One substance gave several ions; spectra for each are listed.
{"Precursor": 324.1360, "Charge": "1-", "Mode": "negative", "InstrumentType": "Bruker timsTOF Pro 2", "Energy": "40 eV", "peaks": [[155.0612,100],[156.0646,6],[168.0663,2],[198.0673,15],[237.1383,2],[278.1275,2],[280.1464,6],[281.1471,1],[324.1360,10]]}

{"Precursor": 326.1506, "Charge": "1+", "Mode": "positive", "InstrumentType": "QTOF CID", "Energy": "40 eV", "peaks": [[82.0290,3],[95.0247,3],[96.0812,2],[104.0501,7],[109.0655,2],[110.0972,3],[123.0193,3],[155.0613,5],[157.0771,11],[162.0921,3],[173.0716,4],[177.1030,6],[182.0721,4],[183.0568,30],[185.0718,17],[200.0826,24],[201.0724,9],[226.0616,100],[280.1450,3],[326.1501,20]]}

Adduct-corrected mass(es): 325.1433 from 324.1360 as [M-H]-, 325.1433 from 326.1506 as [M+H]+.
formula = C18H19N3O3
fragments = from the [M+H]+ precursor, 200.0826 C11H10N3O+; 185.0718 C11H9N2O+; 183.0568 C11H7N2O+; 157.0771 C10H9N2+; 104.0501 C7H6N+
smiles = c1(C(=O)NC2CCCCC2C(=O)O)cnc(-c2ccccc2)nc1
